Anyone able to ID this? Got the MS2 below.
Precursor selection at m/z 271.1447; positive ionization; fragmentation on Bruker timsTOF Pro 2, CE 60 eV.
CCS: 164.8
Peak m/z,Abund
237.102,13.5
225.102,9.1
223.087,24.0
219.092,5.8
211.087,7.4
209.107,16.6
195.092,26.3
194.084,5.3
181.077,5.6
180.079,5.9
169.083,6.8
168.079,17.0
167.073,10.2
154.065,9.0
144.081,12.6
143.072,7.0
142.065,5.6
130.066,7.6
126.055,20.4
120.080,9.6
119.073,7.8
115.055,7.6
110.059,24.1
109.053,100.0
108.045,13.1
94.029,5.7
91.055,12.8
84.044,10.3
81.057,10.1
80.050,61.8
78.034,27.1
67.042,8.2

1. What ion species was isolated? [M+H]+
2. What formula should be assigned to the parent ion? C16H19N2O2+
3. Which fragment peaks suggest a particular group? 91.055 = benzyl/tropylium
4. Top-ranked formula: C16H18N2O2
5. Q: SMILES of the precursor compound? CCc1cccc(C)c1NC(=O)c1ccn(C)c(=O)c1
